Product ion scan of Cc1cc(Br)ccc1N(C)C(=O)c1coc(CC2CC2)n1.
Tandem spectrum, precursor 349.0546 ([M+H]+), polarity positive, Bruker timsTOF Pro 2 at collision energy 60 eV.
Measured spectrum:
# big peaks
67.055	93.058 [C6H7N+]	94.066 [C6H8N+]	118.065 [C8H8N+]	122.061 [C7H8NO+]	150.055 [C8H8NO2+]	183.976 [C7H7BrN+]	197.991 [C8H9BrN+]
